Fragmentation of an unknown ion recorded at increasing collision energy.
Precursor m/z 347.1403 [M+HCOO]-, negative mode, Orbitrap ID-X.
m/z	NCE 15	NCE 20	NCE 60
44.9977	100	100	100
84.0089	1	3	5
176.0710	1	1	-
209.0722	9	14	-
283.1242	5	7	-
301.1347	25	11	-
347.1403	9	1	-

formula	C17H19FN2O2
smiles	O=C(NCc1ccc(F)cc1)NCC(O)Cc1ccccc1
